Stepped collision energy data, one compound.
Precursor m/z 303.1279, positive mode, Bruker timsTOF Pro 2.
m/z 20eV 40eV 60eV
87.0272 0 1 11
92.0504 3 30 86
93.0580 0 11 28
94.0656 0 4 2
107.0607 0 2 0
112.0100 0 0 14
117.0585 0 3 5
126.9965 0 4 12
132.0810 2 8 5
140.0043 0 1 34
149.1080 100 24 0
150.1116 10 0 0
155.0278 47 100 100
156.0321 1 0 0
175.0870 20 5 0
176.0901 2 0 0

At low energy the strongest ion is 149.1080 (C9H13N2+), but at high energy 155.0278 (C6H7N2OS+) outgrows it.
Adduct: [M+H]+
Fragments: 175.0870 C10H11N2O+; 155.0278 C6H7N2OS+; 149.1080 C9H13N2+; 140.0043 C5H4N2OS+; 126.9965 C4H3N2OS+; 112.0100 C4H4N2S+; 93.0580 C6H7N+; 92.0504 C6H6N+
Formula: C15H18N4OS
Smiles: CCc1cnc(NC(=O)N(Cc2ccccn2)C2CC2)s1
Name: 1-cyclopropyl-3-(5-ethyl-1,3-thiazol-2-yl)-1-[(pyridin-2-yl)methyl]urea
